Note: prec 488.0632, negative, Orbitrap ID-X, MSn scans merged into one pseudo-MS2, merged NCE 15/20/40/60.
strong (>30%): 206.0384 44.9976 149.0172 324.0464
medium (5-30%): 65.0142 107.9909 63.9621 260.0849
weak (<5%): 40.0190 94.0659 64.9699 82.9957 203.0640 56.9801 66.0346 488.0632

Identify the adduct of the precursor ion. [M+HCOO]-
Calculate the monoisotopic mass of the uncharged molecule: 443.0643
Formula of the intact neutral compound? C17H21N3O5S3
Assigned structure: CN(C(=O)c1cc(-c2cccs2)n(C2CCS(=O)(=O)C2)n1)C1CCS(=O)(=O)C1
